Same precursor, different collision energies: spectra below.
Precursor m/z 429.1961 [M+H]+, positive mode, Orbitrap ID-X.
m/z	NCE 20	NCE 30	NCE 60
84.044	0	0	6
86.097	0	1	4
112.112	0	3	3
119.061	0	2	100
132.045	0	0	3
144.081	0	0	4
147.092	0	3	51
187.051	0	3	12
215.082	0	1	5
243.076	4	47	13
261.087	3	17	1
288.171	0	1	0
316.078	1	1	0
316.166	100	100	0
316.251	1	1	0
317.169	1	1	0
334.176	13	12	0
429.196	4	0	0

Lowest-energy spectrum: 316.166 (C17H22N3O3+) on top. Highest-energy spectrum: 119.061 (C7H7N2+) on top.
Major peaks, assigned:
316.166 C17H22N3O3+, 243.076 C13H11N2O3+, 187.051 C10H7N2O2+, 147.092 C9H11N2+, 119.061 C7H7N2+
State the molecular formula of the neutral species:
C22H28N4O3S
Inferred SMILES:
C1(=O)C(O)=C(C(=O)c2sc(C)nc2C)C(c2ccncc2)N1CCCN(CC)CC
